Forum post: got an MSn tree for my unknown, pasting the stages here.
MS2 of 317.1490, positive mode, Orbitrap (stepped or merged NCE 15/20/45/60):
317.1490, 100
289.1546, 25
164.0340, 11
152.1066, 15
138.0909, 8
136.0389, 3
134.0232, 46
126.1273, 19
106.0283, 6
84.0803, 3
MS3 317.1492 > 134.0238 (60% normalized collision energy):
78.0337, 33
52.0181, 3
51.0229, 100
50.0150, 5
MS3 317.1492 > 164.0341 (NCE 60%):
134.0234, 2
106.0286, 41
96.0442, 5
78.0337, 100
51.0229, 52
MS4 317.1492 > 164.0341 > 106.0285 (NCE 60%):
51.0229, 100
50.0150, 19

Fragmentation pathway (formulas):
C17H21N2O4+ -(C10H17NO2)-> C7H4NO2+
C17H21N2O4+ -(C9H15NO)-> C8H6NO3+ -(C2H2O2)-> C6H4NO+
{"adduct": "[M+H]+", "formula": "C17H20N2O4", "smiles": "N1(C2CC(=O)N(c3ccc4c(c3)OCO4)C2=O)CCC(C)CC1"}
